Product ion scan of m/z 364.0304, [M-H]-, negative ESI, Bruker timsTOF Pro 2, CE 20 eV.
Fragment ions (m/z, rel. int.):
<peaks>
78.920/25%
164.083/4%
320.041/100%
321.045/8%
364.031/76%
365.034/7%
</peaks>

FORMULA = C15H16BrN3O3
FRAGMENTS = 320.041 C14H15BrN3O-; 164.083 C8H10N3O-; 78.920 Br-
NEUTRAL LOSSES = CO2 (carbon dioxide) to 320.041
DIAGNOSTIC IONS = 78.920 = bromide
NAME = 3-bromo-5-{[3-(1-methyl-1H-pyrazol-4-yl)propyl]carbamoyl}benzoic acid
SMILES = n1cc(CCCNC(=O)c2cc(Br)cc(C(=O)O)c2)cn1C
